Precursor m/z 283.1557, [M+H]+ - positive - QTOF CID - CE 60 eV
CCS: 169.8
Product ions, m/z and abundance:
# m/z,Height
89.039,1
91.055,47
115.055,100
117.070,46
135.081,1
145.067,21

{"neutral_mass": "282.1481", "diagnostic_ions": "91.055 = benzyl/tropylium", "formula": "C16H18N4O", "smiles": "C1CC1n1c(C)nnc1NC(=O)c1ccc2c(c1)CCC2"}
